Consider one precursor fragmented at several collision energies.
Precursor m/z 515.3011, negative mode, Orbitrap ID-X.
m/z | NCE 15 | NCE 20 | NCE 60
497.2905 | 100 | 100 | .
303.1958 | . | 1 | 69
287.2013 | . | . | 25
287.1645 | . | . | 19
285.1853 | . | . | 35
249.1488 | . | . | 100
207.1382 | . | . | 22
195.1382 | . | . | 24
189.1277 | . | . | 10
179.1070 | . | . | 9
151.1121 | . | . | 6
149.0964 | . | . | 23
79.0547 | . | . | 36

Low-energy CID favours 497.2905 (C30H41O6-), whereas high-energy CID favours 249.1488 (C15H21O3-).
Q: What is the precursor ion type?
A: [M-H]-
Q: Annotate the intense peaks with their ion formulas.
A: 497.2905 C30H41O6-, 303.1958 C19H27O3-, 287.2013 C19H27O2-, 287.1645 C18H23O3-, 285.1853 C19H25O2-, 249.1488 C15H21O3-, 207.1382 C13H19O2-, 195.1382 C12H19O2-
Q: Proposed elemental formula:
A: C30H44O7
Q: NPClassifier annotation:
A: Terpenoids > Triterpenoids
Q: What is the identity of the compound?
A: Ganoderic acid B
Q: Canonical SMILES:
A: C1(O)CC2C(C)(CCC(O)C2(C)C)C2=C1C1(C)C(=O)CC(C(C)CC(=O)CC(C)C(=O)O)C1(C)CC2=O
Q: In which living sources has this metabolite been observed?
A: Ganoderma lucidum, Ganoderma sinense
